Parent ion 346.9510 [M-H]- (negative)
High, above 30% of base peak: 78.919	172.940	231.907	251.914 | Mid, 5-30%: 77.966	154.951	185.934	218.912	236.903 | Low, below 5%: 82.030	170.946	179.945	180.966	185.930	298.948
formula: C11H10BrFN2O3S
fragments: 251.914 C6H4BrFNO2S-; 231.907 C6H3BrNO2S-; 172.940 C6H3BrF-; 78.919 Br-; 77.966 NO2S-
smiles: c1(Br)ccc(S(=O)(=O)NCc2cc(C)no2)c(F)c1
instrument: Bruker timsTOF Pro 2
collision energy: 40 eV
ccs: 165.2
